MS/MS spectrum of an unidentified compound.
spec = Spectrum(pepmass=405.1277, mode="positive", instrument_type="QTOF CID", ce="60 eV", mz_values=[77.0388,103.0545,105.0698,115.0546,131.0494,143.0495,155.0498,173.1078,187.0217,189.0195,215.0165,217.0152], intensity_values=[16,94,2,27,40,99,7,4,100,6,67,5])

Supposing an [M+H]+ ion, M works out to 405.1277 - 1.0073 = 404.1204 Da.
Accurate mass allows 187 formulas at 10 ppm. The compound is C23H20N2O3S (+2.4 ppm, 15 rings plus double bonds).
Major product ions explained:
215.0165 C12H7O2S+, loss of C11H14N2O
187.0217 C11H7OS+, loss of C12H14N2O2
143.0495 C10H7O+, loss of C13H14N2O2S
131.0494 C9H7O+, loss of C14H14N2O2S
115.0546 C9H7+, loss of C14H14N2O3S
103.0545 C8H7+, loss of C15H14N2O3S
77.0388 C6H5+, loss of C17H16N2O3S; phenyl
The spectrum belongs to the C23H20N2O3S compound O=C1CC(c2ccccc2)N(C(=O)c2cc3c(s2)-c2ccccc2OC3)CCN1.
